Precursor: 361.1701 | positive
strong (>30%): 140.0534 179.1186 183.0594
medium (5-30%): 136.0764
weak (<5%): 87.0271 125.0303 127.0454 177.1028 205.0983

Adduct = [M+H]+
Formula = C18H24N4O2S
Fragments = 183.0594 C8H11N2OS+; 179.1186 C10H15N2O+; 140.0534 C7H10NS+; 136.0764 C8H10NO+; 127.0454 C6H9NS+
Rdbe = 9
Smiles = CCc1cnc(CCNC(=O)N2CCN(c3ccccc3O)CC2)s1
Instrument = Bruker timsTOF Pro 2
Collision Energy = 40 eV
Ccs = 194.4
